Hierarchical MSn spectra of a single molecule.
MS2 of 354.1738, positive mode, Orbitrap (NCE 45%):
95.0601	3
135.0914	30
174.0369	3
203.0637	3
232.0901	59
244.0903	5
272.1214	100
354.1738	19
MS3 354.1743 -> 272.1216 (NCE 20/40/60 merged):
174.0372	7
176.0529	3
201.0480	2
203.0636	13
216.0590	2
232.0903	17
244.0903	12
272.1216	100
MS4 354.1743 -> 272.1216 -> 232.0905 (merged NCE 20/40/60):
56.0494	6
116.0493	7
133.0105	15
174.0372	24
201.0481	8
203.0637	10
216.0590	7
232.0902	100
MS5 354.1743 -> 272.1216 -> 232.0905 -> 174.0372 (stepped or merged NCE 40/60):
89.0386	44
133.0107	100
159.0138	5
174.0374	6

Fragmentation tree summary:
C19H24N5S+ -(C4H6N2)-> C15H18N3S+ -(C3H4)-> C12H14N3S+ -(C2H6N2)-> C10H8NS+
How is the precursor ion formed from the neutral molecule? [M+H]+. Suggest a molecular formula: C19H23N5S. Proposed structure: Cc1cnn(CC2CN(c3nc(C)nc4sc5c(c34)CCCC5)C2)c1.
